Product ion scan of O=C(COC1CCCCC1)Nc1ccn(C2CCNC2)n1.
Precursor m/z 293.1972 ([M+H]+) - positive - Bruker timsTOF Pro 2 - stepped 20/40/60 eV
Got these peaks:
|MZ|RelativeIntensity|assignment|
|---|---|---|
|70.066|321|C4H8N+|
|83.086|63|C6H11+|
|84.056|63|C3H6N3+|
|94.040|36|C4H4N3+|
|96.056|44|C4H6N3+|
|124.051|64|C5H6N3O+|
|142.062|101|C5H8N3O2+|
|153.113|36|C7H13N4+|
|163.098|33|C8H11N4+|
|211.120|852|C9H15N4O2+|
|293.198|999|C15H25N4O2+|
